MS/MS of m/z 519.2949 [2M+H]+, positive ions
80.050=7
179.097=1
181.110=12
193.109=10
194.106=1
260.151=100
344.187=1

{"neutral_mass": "259.1433", "formula": "C13H17N5O", "precursor_ion": "C26H35N10O2+", "groups": "lactam; secondary amine; pyrazole", "smiles": "Cn1cc(N2CCC(NCc3cc[nH]c3)C2=O)cn1", "name": "1-(1-methyl-1H-pyrazol-4-yl)-3-{[(1H-pyrrol-3-yl)methyl]amino}pyrrolidin-2-one", "instrument": "Bruker timsTOF Pro 2", "collision_energy": "20 eV", "ccs": "232.6"}
